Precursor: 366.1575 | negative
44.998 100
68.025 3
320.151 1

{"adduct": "[M+HCOO]-", "formula": "C18H19N5O", "rdbe": "12", "smiles": "O=C(NCCn1nccn1)NC(c1ccccc1)c1ccccc1", "instrument": "Orbitrap ID-X", "collision_energy": "20% (normalized)"}
